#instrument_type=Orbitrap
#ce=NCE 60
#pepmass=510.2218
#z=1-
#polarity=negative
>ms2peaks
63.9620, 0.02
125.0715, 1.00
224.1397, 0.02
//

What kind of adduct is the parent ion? [M-H]-
Monoisotopic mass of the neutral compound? 511.2287
Formula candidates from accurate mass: C23H37N5O4S2 (+0.7 ppm), C19H38Cl2F3N5O3 (-2.6 ppm), C17H33F4N5O8 (+5.0 ppm); 134 CHNOPSFCl formulas within 5 ppm
Which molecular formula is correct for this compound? C23H37N5O4S2
Interpreted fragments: 125.0715 C6H9N2O-
Enter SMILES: CCNCCS(=O)(=O)NCC1(c2ccccc2)SC(NC(=O)C(C)(C)C)=NN1C(=O)C(C)(C)C
Compound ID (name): Litronesib
